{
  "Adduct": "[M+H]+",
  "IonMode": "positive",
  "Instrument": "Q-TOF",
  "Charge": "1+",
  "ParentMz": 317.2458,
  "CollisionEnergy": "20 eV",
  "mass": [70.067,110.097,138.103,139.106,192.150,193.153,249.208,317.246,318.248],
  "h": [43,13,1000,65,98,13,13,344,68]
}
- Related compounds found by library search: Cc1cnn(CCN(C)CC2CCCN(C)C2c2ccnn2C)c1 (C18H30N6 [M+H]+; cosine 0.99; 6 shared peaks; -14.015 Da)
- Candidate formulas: C17H28N6 (+3.1 ppm), C21H32O2 (-5.4 ppm), C18H33FO3 (-9.0 ppm); 8 CHNOPSFCl formulas within 10 ppm
- Which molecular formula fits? C17H28N6
- Proposed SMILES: CN(CCn1cccn1)CC1CCCN(C)C1c1ccnn1C
